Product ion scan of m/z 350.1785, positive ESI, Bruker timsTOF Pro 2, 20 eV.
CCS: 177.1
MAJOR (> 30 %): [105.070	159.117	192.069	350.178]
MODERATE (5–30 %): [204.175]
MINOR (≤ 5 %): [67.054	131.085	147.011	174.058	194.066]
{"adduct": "[M+H]+", "neutral_mass": "349.1712", "formula": "C19H27NO3S", "rdbe": "7", "groups": "amide, sulfone, benzene ring", "smiles": "CCN(C(=O)C1CCS(=O)(=O)C1)C(Cc1ccc(C)cc1)C1CC1"}
